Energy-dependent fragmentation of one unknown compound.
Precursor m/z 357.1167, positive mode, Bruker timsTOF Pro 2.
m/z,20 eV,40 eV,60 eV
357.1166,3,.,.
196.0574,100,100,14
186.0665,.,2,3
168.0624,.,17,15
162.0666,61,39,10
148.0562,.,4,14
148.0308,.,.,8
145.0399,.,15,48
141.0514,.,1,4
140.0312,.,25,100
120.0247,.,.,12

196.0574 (C10H8F2NO+) is most intense at low collision energy but is overtaken by 140.0312 (C7H4F2N+) at high collision energy.
1. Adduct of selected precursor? [M+H]+
2. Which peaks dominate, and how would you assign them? 196.0574 C10H8F2NO+; 168.0624 C9H8F2N+; 162.0666 C8H8N3O+; 148.0562 C9H7FN+; 145.0399 C8H5N2O+; 140.0312 C7H4F2N+; 120.0247 C7H3FN+
3. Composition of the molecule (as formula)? C18H14F2N4O2
4. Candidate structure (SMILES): O=C1CC(Nc2nc3ccccc3c(=O)[nH]2)CN1c1c(F)cccc1F
5. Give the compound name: 2-{[1-(2,6-difluorophenyl)-5-oxopyrrolidin-3-yl]amino}-3,4-dihydroquinazolin-4-one
